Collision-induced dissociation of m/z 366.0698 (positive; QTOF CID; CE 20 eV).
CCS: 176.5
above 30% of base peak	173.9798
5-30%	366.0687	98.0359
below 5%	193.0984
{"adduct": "[M+H]+", "formula": "C14H15N5O3S2", "fragments": "173.9798 C4H4N3OS2+", "name": "4-{2-[(5-amino-1,3,4-thiadiazol-2-yl)sulfanyl]acetyl}-N-methyl-3,4-dihydro-2H-1,4-benzoxazine-2-carboxamide", "smiles": "CNC(=O)C1CN(C(=O)CSc2nnc(N)s2)c2ccccc2O1"}
